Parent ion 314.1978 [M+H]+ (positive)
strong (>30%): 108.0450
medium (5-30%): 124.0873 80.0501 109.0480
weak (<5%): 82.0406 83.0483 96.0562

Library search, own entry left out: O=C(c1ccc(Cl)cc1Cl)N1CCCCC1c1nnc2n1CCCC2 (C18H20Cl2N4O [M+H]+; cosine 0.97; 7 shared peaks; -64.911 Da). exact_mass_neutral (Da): 313.1903. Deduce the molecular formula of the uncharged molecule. C17H23N5O. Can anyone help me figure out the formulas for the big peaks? 124.0873 C6H10N3+, 108.0450 C6H6NO+, 80.0501 C5H6N+. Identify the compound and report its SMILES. Cn1ccc(C(=O)N2CCCCC2c2nnc3n2CCCC3)c1. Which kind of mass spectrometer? Bruker timsTOF Pro 2. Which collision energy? 60 eV. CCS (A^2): 177.6.
